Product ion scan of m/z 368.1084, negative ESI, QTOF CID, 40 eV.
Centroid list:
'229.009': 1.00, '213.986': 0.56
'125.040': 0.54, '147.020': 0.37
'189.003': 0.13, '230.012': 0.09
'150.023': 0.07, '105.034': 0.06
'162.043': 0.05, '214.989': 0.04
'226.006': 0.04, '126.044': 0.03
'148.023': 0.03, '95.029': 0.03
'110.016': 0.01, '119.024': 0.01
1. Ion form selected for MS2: [M-H]-
2. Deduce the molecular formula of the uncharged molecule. C16H20FN3O4S
3. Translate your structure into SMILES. COc1ccc(S(=O)(=O)Nc2nnc(CC3CCCCC3)o2)c(F)c1
